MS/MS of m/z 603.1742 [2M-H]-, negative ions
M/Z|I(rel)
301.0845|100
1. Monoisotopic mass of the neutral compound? 302.0903
2. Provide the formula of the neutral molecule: C15H14N2O5
3. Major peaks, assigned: 301.0845 C15H13N2O5-
4. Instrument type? Bruker timsTOF Pro 2
5. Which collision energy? 20 eV
6. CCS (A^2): 219.2
